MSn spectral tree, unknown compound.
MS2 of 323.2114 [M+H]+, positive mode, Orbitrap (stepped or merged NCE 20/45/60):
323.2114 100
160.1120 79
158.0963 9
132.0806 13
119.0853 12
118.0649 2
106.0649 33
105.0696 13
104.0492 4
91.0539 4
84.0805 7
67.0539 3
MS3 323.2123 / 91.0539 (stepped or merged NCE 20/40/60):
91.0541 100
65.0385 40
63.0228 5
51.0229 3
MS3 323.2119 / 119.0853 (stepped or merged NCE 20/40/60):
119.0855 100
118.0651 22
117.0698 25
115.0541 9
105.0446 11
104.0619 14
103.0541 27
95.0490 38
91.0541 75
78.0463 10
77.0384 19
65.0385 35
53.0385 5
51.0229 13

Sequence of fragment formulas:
C21H27N2O+, minus C14H20N2O gives C7H7+
C21H27N2O+, minus C12H16N2O gives C9H11+
{"formula": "C21H26N2O", "smiles": "Cc1ccccc1CCC(=O)NCC1CCCN1c1ccccc1"}
